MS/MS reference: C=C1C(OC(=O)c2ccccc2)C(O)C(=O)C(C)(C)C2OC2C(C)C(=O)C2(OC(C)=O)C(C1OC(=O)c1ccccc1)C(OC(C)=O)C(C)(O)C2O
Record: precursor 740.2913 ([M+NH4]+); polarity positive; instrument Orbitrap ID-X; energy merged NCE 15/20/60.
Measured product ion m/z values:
peakList = [(81.033,21),(95.049,25),(95.085,27),(105.033,44),(105.070,22),(117.069,27),(123.080,20),(133.064,21),(145.064,37),(173.059,33),(175.075,21),(191.069,24),(201.055,27),(295.133,34),(313.143,30),(341.138,82),(359.149,93),(401.160,52),(419.169,27),(479.190,100)]
